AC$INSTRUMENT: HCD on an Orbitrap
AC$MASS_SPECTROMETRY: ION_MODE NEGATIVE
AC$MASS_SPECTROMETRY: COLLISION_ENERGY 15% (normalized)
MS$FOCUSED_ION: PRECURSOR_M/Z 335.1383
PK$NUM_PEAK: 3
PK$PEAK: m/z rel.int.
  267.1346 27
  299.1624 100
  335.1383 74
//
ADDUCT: [M+Cl]-
FORMULA: C15H20N6O
RDBE: 9
SMILES: CC(=O)N1CCC(Nc2ccc3nnc(C4CC4)n3n2)CC1
